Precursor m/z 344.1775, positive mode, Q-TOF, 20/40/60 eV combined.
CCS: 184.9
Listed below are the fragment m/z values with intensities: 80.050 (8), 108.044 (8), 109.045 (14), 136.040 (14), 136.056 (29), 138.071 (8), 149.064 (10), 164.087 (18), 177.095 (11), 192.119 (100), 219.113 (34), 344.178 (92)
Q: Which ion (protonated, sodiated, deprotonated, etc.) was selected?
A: [M+H]+
Q: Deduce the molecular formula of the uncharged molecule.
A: C19H22FN3O2
Q: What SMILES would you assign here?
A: N1(c2ccc(F)cc2C)CCCC(NC(=O)c2ccn(C)c(=O)c2)C1
